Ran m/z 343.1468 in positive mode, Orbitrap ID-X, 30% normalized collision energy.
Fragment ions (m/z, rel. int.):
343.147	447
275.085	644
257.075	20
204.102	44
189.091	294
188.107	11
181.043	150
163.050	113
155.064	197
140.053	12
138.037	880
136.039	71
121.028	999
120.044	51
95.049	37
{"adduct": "[M+H]+", "formula": "C19H22N2O2S", "fragments": "275.085 C14H15N2O2S+, 189.091 C12H13O2+, 155.064 C7H11N2S+, 138.037 C7H8NS+, 121.028 C7H5O2+", "smiles": "CCc1ccc(C=NNC(=O)c2ccc(OC3CCCC3)cc2)s1", "name": "4-(cyclopentyloxy)-N'-[(5-ethyl-2-thienyl)methylene]benzohydrazide"}
